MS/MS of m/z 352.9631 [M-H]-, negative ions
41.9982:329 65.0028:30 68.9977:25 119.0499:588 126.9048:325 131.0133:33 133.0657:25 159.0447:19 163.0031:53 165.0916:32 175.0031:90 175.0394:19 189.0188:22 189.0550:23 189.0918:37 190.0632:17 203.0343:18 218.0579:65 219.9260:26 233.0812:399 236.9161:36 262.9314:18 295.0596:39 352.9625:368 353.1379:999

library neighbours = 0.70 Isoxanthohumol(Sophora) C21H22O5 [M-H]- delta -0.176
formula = C9H11IN2O5
rdbe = 5
class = Pyrimidine 2-deoxyribonucleosides
groups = alcohol; pyrimidine
smiles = O=c1[nH]c(=O)n(C2CC(O)C(CO)O2)cc1I
name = idoxuridine
instrument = Orbitrap ID-X
collision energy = stepped or merged NCE 20/30/60
